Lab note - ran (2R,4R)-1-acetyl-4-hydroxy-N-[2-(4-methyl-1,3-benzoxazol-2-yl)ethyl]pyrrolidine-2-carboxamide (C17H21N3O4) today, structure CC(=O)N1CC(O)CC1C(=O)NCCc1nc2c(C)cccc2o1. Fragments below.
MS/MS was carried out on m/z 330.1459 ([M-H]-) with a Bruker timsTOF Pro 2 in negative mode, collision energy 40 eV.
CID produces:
129.068 | 100 = C5H9N2O2-; 146.061 | 30 = C9H8NO-; 171.077 | 15 = C7H11N2O3-; 111.057 | 10 = C5H7N2O-; 146.071 | 9; 146.057 | 7; 131.036 | 4
Ion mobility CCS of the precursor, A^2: 183.9
